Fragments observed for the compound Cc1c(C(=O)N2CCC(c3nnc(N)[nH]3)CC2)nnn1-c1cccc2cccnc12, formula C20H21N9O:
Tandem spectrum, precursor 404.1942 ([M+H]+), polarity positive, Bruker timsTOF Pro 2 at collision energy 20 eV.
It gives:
intense, >30% | 194.105 [C8H12N5O+], 209.072, 211.087, 232.120, 376.189, 404.195 [C20H22N9O+]
moderate, 5-30% | 183.093, 348.194
